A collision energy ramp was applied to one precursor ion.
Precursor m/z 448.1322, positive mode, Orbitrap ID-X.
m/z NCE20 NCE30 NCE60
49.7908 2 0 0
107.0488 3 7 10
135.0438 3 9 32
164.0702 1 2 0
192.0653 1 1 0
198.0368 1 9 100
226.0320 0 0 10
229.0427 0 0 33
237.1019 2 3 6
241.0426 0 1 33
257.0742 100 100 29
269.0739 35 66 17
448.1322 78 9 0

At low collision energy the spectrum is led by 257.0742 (C14H13N2OS+); at high energy, 198.0368 (C12H8NS+) takes over.
{"adduct": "[M+H]+", "formula": "C24H21N3O4S", "smiles": "CCN1C(=O)c2cccnc2Sc2cc(CNC(=O)C3COc4ccccc4O3)ccc21"}
